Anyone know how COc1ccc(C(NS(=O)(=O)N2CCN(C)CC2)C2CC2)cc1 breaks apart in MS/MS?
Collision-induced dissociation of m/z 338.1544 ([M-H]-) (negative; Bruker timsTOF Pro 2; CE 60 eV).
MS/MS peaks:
data = [(63.963, 11, "O2S-"), (77.965, 5, "NO2S-"), (118.030, 100), (119.037, 14), (120.046, 5), (282.093, 5, "C12H16N3O3S-")]
Ion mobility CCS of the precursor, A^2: 180.7
